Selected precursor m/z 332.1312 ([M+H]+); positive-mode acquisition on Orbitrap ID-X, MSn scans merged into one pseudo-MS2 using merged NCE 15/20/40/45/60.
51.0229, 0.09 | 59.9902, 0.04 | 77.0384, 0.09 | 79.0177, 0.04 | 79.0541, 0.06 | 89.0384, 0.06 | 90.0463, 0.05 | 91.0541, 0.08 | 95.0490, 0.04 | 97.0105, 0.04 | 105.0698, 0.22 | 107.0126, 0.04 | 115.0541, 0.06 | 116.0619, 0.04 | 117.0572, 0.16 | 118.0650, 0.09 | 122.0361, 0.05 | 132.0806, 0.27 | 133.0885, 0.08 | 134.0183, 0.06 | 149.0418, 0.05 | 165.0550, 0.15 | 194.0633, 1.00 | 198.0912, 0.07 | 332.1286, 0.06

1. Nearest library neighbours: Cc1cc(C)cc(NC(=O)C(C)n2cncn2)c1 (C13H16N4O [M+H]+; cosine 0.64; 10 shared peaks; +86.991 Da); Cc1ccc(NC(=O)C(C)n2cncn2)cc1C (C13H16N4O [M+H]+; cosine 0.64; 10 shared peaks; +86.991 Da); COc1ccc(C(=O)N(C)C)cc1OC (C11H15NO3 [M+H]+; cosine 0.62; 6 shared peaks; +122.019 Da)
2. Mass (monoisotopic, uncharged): 331.1242
3. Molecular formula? C18H21NO3S
4. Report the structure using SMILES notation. COc1cccc(C(=O)c2c(N)sc3c2CCC(C)C3)c1OC
